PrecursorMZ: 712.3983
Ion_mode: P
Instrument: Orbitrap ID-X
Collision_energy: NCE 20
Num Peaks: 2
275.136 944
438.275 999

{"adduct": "[M+H]+", "formula": "C31H53N9O10", "name": "Gplgiagq", "smiles": "CCC(C)C(NC(=O)CNC(=O)C(CC(C)C)NC(=O)C1CCCN1C(=O)CN)C(=O)NC(C)C(=O)NCC(=O)NC(CCC(N)=O)C(=O)O"}
